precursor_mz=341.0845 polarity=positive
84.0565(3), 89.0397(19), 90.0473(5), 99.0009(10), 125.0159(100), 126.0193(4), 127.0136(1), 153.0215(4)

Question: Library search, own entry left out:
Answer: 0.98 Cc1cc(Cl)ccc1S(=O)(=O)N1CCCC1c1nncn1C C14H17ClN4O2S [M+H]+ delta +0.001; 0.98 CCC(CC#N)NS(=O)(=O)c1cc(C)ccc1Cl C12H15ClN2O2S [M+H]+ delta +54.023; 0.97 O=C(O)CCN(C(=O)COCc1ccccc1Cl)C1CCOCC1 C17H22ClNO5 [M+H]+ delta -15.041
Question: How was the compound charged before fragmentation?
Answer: [M+H]+
Question: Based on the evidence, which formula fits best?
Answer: C14H17ClN4O2S
Question: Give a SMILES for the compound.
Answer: Cc1ccc(S(=O)(=O)N2CCCC2c2nncn2C)cc1Cl
Question: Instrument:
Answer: Bruker timsTOF Pro 2
Question: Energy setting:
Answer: 60 eV
Question: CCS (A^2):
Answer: 176.6
